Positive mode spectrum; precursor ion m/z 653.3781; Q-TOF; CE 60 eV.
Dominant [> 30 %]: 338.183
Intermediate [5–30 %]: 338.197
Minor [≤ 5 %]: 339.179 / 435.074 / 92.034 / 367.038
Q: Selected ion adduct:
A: [2M+Na]+
Q: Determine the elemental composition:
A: C18H25N3O2
Q: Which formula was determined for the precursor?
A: C36H50N6NaO4+
